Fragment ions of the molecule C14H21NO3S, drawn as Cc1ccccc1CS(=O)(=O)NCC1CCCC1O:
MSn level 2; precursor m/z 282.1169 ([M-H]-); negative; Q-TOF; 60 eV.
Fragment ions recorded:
<pre>
78.9741;100 = HNO2S-
63.9633;23 = O2S-
114.0913;12 = C6H12NO-
112.0765;11 = C6H10NO-
64.9714;8 = HO2S-
83.0513;8 = C5H7O-
102.0025;4 = C3H4NOS-
79.9579;3 = O3S-
95.0498;3 = C6H7O-
79.9819;2 = H2NO2S-
</pre>
Ion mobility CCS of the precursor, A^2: 166.6
